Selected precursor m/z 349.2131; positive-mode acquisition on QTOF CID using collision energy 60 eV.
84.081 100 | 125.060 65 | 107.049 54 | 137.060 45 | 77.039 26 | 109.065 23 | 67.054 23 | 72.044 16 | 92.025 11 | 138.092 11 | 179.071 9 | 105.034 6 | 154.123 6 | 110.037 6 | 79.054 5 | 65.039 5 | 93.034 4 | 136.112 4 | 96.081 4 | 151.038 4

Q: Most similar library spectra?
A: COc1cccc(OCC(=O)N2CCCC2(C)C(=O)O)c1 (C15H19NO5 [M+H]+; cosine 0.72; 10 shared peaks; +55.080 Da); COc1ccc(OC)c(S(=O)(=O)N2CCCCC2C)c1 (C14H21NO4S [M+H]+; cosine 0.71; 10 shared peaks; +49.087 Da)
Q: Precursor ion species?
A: [M+H]+
Q: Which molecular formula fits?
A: C19H28N2O4
Q: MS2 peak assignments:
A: 125.060 C7H9O2+; 107.049 C7H7O+; 84.081 C5H10N+
Q: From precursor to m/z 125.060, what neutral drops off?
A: C12H20N2O2
Q: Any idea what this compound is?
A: N-[(1R,2S)-2-(3-hydroxypyrrolidin-1-yl)cyclopentyl]-3-(3-methoxyphenoxy)propanamide
Q: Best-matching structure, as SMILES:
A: c1c(OC)cccc1OCCC(=O)NC1CCCC1N1CCC(O)C1
